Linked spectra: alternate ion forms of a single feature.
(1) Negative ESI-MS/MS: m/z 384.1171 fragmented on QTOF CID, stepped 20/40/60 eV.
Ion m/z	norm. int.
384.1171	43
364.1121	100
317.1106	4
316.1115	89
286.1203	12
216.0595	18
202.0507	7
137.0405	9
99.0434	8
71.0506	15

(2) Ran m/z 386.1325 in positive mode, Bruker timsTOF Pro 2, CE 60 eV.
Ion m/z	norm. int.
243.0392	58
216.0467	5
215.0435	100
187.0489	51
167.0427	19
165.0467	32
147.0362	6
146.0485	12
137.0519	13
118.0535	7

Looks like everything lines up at 385.1244 from 384.1171 as [M-H]-; 385.1252 from 386.1325 as [M+H]+ neutral.
- Molecular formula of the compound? C17H18F3N3O4
- Assign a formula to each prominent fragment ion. from the [M-H]- precursor, 364.1121 C17H16F2N3O4-, 71.0506 C4H7O-
- Which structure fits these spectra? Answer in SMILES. O=C(c1ccc2c(c1)[nH]c(=O)n2CC(F)(F)F)N1CCOC(C2(O)CC2)C1
